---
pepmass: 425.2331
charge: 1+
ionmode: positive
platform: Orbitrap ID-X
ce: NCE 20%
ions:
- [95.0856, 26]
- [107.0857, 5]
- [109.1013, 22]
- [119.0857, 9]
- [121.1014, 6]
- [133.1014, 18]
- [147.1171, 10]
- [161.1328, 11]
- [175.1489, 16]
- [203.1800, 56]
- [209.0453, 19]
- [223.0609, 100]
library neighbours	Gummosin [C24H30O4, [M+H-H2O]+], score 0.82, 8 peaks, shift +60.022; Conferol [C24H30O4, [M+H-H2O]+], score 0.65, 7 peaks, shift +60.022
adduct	[M+H-H2O]+
candidate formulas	C22H31ClN8 (+0.8 ppm), C26H34O6 (+1.9 ppm), C16H35FN6O5S (-2.2 ppm), C12H31F5N10S (-2.3 ppm), C17H39N4O5PS (-3.4 ppm); 57 CHNOPSFCl formulas within 5 ppm
formula	C26H34O6
fragments	223.0609 C11H11O5+, 203.1800 C15H23+, 95.0856 C7H11+
class	Phenylpropanoids and polyketides > Coumarins and derivatives
np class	Shikimates and Phenylpropanoids / Coumarins
smiles	COc1cc2ccc(=O)oc2c(OC)c1OCC1C(C)=CCC2C(C)(C)C(O)CCC12C
main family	Asteraceae
